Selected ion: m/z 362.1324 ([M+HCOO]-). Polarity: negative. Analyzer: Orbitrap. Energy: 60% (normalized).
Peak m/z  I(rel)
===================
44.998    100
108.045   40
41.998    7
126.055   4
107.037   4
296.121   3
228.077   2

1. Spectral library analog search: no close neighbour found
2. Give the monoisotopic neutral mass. 317.1351
3. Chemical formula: C14H18F3N3O2
4. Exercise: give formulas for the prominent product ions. 108.045 C6H6NO-; 107.037 C6H5NO-; 41.998 CNO-
5. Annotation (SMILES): Cn1cc(C(=O)NC2CCN(CC(F)(F)F)CC2)ccc1=O
